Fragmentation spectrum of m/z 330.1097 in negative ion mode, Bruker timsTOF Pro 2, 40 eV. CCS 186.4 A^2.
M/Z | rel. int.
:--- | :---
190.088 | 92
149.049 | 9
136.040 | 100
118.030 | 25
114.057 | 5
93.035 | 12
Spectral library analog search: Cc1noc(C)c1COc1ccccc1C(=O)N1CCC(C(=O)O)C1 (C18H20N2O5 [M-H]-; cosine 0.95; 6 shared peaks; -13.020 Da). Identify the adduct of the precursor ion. [M-H]-. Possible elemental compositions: C12H13F4N7 (+0.4 ppm), C16H17N3O5 (+0.5 ppm), C11H17F4N3O4 (+4.4 ppm); 60 CHNOPSFCl formulas within 10 ppm. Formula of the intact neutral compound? C16H17N3O5. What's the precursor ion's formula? C16H16N3O5-. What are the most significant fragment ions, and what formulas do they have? 190.088 C11H12NO2-; 136.040 C7H6NO2-; 118.030 C7H4NO-. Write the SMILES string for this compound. Cc1nc(COc2ccccc2C(=O)N2CCC(C(=O)O)C2)no1.
